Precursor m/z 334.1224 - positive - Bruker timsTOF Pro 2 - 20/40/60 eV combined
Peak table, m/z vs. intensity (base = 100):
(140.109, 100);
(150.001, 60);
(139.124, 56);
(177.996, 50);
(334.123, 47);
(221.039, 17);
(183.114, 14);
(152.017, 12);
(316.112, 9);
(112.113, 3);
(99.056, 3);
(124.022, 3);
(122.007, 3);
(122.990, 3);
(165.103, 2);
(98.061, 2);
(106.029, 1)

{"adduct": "[M+H]+", "formula": "C16H19N3O3S", "name": "2-(furan-2-yl)-N-[2-(2-oxoazepan-1-yl)ethyl]-1,3-thiazole-5-carboxamide", "smiles": "O=C(NCCN1CCCCCC1=O)c1cnc(-c2ccco2)s1"}
